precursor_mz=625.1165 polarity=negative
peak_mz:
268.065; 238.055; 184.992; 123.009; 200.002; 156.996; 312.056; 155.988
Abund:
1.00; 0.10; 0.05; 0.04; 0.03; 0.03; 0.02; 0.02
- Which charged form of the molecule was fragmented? [2M-H]-
- Empirical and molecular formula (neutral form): C13H15NO6S
- Compound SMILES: O=C(O)C1CCCN(S(=O)(=O)c2cccc3c2OCO3)C1
- Annotated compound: 1-(1,3-dioxaindane-4-sulfonyl)piperidine-3-carboxylic acid
- Which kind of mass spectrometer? Bruker timsTOF Pro 2
- CE: 60 eV
- Collision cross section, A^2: 225.1
